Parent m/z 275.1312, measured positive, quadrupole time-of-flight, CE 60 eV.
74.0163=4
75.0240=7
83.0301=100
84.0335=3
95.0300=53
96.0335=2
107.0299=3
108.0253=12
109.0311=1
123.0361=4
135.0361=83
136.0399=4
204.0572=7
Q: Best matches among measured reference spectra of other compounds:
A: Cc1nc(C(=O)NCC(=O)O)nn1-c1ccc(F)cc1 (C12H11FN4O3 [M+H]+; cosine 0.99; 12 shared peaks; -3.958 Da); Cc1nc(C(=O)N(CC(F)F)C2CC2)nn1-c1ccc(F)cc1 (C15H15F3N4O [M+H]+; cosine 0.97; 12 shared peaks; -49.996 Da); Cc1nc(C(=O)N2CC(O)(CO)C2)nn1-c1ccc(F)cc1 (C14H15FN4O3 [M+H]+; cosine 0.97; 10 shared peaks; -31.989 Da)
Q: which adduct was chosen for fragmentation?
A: [M+H]+
Q: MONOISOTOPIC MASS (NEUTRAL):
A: 274.1230
Q: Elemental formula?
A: C14H15FN4O
Q: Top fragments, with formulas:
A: 204.0572 C10H7FN3O+, 95.0300 C6H4F+
Q: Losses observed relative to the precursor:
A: C4H9N (pyrrolidine) to 204.0572
Q: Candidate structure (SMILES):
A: Cc1nc(C(=O)N2CCCC2)nn1-c1ccc(F)cc1
Q: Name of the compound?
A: 1-(4-fluorophenyl)-5-methyl-3-(pyrrolidine-1-carbonyl)-1H-1,2,4-triazole
